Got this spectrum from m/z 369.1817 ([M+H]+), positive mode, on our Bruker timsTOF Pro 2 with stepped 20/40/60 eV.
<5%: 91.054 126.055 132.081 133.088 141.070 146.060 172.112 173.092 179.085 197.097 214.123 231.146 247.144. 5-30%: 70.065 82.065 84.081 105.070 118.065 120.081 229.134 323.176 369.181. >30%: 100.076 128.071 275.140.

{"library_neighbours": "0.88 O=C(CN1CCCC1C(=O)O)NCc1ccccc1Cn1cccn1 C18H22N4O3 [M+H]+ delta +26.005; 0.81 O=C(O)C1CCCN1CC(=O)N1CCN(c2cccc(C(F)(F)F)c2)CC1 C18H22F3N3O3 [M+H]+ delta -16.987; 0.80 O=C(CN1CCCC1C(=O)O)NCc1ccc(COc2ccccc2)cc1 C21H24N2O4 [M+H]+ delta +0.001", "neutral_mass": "368.1736", "candidate_formulas": "C21H24N2O4 (+2.2 ppm), C19H26F2N2OS (+2.8 ppm), C21H25ClN4 (-6.4 ppm); 67 CHNOPSFCl formulas within 10 ppm", "formula": "C21H24N2O4", "smiles": "O=C(CN1CCCC1C(=O)O)NCc1ccccc1COc1ccccc1"}
